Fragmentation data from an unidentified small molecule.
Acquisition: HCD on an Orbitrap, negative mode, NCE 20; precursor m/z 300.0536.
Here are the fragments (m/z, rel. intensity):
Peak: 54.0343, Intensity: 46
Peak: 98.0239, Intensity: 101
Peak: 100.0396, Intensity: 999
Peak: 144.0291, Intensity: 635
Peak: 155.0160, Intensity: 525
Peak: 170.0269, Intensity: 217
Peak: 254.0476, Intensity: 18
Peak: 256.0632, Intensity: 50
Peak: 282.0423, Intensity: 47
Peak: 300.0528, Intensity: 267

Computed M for [M-H]-: 300.0536 + 1.0073 = 301.0609
Formula: C12H15NO6S, -3.8 ppm, RDBE 6 (one of 25 candidates at 5 ppm).
Product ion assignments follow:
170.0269 C7H8NO2S-, loss of C5H6O4
155.0160 C7H7O2S-, loss of C5H7NO4
144.0291 C5H6NO4-, loss of C7H8O2S
100.0396 C4H6NO2-, loss of C8H8O4S
98.0239 C4H4NO2-, loss of C8H10O4S
Interpreted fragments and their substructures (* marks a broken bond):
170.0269 *NS(=O)(=O)c1ccc(C)cc1
155.0160 *S(=O)(=O)c1ccc(C)cc1
144.0291 *NC(CCC(=O)O)C(=O)O
What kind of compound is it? Organic acids and derivatives > Carboxylic acids and derivatives > Amino acids, peptides, and analogues
Verdict: Cc1ccc(S(=O)(=O)NC(CCC(=O)O)C(=O)O)cc1 (formula C12H15NO6S).
